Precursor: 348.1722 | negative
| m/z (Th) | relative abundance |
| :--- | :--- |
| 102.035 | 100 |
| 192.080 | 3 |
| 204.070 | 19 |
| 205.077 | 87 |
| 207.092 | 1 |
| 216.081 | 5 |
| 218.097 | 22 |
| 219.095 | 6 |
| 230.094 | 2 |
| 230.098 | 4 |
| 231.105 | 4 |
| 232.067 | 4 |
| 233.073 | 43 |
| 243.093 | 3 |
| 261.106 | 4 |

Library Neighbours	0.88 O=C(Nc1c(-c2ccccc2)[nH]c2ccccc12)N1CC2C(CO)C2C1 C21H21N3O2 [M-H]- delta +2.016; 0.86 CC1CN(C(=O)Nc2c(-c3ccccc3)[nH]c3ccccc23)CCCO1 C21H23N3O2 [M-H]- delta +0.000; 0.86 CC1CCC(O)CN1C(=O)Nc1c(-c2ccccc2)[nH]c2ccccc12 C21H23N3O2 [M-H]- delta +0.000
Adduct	[M-H]-
Neutral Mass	349.1790
Candidate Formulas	C13H25ClFN7O (+0.5 ppm), C21H23N3O2 (+1.3 ppm), C16H23F4N3O (+5.0 ppm), C17H29ClFNO3 (-7.2 ppm); 39 CHNOPSFCl formulas within 10 ppm
Formula	C21H23N3O2
Rdbe	12
Groups	amide, benzene ring, indole, piperidine
Smiles	CON1CCC(C(=O)Nc2c(-c3ccccc3)[nH]c3ccccc23)CC1
Instrument	Bruker timsTOF Pro 2
Collision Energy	60 eV
Ccs	185.7
